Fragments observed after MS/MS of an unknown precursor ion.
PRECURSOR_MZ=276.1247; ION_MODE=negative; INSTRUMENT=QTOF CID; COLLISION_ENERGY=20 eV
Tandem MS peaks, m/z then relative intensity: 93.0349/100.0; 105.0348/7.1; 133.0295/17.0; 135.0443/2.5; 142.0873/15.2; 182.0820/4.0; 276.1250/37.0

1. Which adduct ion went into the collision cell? [M-H]-
2. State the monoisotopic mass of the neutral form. 277.1314
3. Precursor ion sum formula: C15H18NO4-
4. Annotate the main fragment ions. 182.0820 C9H12NO3-, 142.0873 C7H12NO2-, 133.0295 C8H5O2-, 105.0348 C7H5O-, 93.0349 C6H5O-
5. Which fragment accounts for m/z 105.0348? C7H5O-
6. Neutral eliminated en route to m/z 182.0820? C6H6O
7. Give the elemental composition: C15H19NO4
8. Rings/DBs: 7
9. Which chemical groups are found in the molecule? carboxylic acid, amide, benzene ring, piperidine
10. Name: 3-methyl-1-(2-phenoxyacetyl)piperidine-2-carboxylic acid
11. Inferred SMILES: CC1CCCN(C(=O)COc2ccccc2)C1C(=O)O
